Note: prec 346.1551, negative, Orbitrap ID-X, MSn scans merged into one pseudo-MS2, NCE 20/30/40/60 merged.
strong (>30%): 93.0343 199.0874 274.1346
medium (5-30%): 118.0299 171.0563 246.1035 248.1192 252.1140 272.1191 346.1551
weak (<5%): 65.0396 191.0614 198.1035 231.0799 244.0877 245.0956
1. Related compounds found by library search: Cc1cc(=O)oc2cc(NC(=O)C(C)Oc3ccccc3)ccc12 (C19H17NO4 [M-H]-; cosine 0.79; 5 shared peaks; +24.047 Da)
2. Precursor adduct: [M-H]-
3. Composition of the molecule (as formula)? C21H21N3O2
4. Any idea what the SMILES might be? CC(Oc1ccccc1)C(=O)Nc1cccc(-c2cnc3n2CCC3)c1
